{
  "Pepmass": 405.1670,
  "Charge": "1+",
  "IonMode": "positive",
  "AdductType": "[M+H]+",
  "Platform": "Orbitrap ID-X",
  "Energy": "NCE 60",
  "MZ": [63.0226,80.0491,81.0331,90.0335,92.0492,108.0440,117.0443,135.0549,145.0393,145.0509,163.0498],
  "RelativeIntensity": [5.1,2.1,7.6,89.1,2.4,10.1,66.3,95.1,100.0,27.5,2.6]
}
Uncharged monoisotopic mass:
404.1597
What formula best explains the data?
C21H20N6O3
Top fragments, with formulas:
145.0509 C7H5N4+; 135.0549 C7H7N2O+; 90.0335 C6H4N+
From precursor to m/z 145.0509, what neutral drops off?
C14H16N2O3
Functional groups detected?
amide, lactam, benzene ring, morpholine
Suggested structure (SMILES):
O=C1COCC(CC2CN(C(=O)c3cccc(-n4cnnn4)c3)c3ccccc32)N1
